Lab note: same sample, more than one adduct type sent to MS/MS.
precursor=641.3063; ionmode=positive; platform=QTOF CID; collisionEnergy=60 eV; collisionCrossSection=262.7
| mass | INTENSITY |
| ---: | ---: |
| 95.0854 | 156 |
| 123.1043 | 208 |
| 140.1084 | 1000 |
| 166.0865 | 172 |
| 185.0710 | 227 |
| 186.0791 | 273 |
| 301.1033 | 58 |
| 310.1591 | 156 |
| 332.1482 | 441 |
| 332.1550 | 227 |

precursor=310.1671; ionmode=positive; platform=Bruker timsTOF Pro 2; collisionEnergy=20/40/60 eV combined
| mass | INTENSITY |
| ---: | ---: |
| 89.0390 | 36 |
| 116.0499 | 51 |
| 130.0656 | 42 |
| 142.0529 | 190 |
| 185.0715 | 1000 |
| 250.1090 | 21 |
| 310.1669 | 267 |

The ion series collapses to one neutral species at 309.1585 from 641.3063 as [2M+Na]+; 309.1598 from 310.1671 as [M+H]+.
Elemental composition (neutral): C17H19N5O. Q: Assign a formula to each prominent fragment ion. from the [2M+Na]+ precursor, 332.1482 C17H19N5NaO+; 186.0791 C9H8N5+; 185.0710 C11H9N2O+. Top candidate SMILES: CCCn1cc(NC(=O)c2cc(C)n(-c3ccccc3)n2)cn1. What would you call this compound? 5-methyl-1-phenyl-N-(1-propyl-1H-pyrazol-4-yl)-1H-pyrazole-3-carboxamide.
